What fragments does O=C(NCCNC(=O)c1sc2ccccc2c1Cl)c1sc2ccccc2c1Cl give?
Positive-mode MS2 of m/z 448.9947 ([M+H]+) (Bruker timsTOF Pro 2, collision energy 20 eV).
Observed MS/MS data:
194.967	954
237.025	999
238.009	730
281.016	213
448.994	995
Collision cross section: 204.7
